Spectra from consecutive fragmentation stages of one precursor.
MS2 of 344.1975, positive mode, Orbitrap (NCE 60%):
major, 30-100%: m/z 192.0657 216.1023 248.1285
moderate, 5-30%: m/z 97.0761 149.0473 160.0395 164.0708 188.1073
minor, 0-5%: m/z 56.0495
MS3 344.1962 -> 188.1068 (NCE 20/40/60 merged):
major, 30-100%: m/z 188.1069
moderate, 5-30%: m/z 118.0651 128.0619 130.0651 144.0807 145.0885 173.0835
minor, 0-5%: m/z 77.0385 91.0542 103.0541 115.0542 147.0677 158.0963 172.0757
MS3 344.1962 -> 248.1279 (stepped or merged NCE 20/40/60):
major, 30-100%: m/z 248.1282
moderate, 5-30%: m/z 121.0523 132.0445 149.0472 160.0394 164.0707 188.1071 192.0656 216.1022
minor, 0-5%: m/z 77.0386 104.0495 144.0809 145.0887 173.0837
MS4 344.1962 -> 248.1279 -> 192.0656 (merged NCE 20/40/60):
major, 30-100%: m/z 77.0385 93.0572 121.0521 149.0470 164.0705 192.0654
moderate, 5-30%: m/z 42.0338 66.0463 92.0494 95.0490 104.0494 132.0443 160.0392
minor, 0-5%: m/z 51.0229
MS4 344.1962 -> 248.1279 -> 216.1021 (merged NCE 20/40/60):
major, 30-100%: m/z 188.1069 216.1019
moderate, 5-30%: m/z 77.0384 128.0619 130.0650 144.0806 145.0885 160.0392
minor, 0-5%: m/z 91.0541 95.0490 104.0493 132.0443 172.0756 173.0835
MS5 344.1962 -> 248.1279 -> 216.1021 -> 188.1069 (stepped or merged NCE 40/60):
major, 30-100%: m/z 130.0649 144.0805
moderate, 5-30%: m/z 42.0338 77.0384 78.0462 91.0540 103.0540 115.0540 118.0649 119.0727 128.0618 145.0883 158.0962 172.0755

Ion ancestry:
C19H26N3O3+ -(C7H12N2O2)-> C12H14NO+
C19H26N3O3+ -(C5H8N2)-> C14H18NO3+ -(C4H8)-> C10H10NO3+
C19H26N3O3+ -(C5H8N2)-> C14H18NO3+ -(CH4O)-> C13H14NO2+ -(CO)-> C12H14NO+
Q: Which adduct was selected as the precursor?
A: [M+H]+
Q: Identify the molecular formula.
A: C19H25N3O3
Q: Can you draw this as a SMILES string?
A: COC(=O)C1=C(C)NC2=C(C(=O)CC(C)(C)C2)C1c1cnn(C)c1C
